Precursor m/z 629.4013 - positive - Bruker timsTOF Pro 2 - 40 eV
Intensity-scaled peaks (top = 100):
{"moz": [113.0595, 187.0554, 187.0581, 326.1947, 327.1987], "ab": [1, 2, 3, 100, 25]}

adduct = [2M+Na]+
neutral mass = 303.2059
formula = C16H25N5O
precursor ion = C32H50N10NaO2+
smiles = O=C(NCc1nnc2n1CCC2)N1CCC2CCCCC2C1
